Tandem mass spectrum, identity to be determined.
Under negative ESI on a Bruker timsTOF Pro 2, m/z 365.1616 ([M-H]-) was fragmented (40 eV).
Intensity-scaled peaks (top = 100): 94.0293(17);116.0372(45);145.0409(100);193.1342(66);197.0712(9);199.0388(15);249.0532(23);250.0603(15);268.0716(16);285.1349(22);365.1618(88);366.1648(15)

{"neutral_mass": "366.1692", "precursor_ion": "C20H21N4O3-", "formula": "C20H22N4O3", "smiles": "CN1CCC(N(Cc2ccco2)C(=O)c2n[nH]c3ccccc3c2=O)CC1"}
